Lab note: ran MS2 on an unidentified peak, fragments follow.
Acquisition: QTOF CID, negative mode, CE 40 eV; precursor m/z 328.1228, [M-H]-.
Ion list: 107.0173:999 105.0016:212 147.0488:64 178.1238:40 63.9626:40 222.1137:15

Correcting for [M-H]-, the parent compound comes out at 328.1228 + 1.0073 = 329.1301 Da.
Elemental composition C15H23NO5S (+1.2 ppm, RDBE 5), picked from 45 formulas within 10 ppm.
Working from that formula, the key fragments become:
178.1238 C11H16NO-, loss of C4H6O4S
147.0488 C6H11O2S-, loss of C9H11NO3
107.0173 C3H7O2S-, loss of C12H15NO3
105.0016 C3H5O2S-, loss of C12H17NO3
63.9626 O2S-, loss of C15H22NO3
Identified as rac-(3aR,6aS)-1-[2-(cyclopropanesulfonyl)-2-methylpropanoyl]-octahydrocyclopenta[b]pyrrole-3a-carboxylic acid (C15H23NO5S); SMILES: CC(C)(C(=O)N1CCC2(C(=O)O)CCCC12)S(=O)(=O)C1CC1
